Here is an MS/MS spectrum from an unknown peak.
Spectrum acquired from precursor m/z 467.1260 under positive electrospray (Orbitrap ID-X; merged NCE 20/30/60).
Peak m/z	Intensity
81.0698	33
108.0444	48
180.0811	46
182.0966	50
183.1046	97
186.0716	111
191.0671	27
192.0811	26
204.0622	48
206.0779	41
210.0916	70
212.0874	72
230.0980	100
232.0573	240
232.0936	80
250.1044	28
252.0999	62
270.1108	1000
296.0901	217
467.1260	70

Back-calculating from [M+H]+, 467.1260 - 1.0073 yields a neutral mass of 466.1187 Da.
5 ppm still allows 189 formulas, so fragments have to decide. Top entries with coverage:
C21H20F2N2O8 -0.1 ppm, 100%
C17H16F6N6O3 -0.2 ppm, 100%
C24H23Cl2F3N2 -0.7 ppm, 100%
C22H21F3N2O4S +2.8 ppm, 100%
C22H21F3N2O4S or C21H20F2N2O8? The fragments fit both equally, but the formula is C22H21F3N2O4S (+2.8 ppm, RDBE 12).
The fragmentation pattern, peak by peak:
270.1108 C14H15F3NO+, loss of C8H7NO3S
232.0936 C14H12F2N+, loss of C8H10FNO4S
232.0573 C13H8F2NO+, loss of C9H14FNO3S
230.0980 C14H13FNO+, loss of C8H9F2NO3S
210.0916 C14H12NO+, loss of C8H10F3NO3S
Chemical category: Anilides
Name: Esaxerenone; Formula: C22H21F3N2O4S; SMILES: Cc1c(C(=O)Nc2ccc(S(C)(=O)=O)cc2)cn(CCO)c1-c1ccccc1C(F)(F)F
